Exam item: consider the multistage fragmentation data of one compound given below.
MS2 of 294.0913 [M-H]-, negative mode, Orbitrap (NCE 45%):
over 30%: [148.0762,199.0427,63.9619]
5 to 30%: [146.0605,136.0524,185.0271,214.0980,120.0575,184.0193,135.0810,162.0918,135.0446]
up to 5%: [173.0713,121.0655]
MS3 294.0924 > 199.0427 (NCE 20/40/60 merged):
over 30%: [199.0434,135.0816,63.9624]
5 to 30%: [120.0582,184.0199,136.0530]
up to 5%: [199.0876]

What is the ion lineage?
C13H16N3O3S- -(C4H5N3)-> C9H11O3S-
Identify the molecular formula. C13H17N3O3S. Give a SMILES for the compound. COc1cc(C)c(S(=O)(=O)Nc2cn[nH]c2C)cc1C.
